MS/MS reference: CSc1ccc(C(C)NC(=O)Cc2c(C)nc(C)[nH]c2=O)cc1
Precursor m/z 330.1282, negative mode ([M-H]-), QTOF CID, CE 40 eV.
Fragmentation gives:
95.062:3[C5H7N2-] 135.056:58[C7H7N2O-] 136.022:2 137.072:100[C7H9N2O-] 161.060:9 163.052:99[C8H7N2O2-] 179.070:4[C8H9N3O2-] 312.118:3[C17H18N3OS-]
